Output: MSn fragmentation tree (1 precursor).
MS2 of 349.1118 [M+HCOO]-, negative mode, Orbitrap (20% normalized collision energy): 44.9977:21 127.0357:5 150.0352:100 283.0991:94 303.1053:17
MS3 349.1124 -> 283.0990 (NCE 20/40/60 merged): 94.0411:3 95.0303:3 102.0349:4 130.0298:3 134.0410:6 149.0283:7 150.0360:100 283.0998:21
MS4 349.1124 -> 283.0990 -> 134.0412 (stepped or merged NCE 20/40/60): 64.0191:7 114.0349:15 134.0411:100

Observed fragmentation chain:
C16H15F2N4O3- -(CH3FO2)-> C15H12FN4O- -(C7H7N3O)-> C8H5FN-
Chemical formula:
C15H14F2N4O
Identify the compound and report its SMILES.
O=C(Cc1ccc(F)cc1F)NC1CN(c2cnccn2)C1
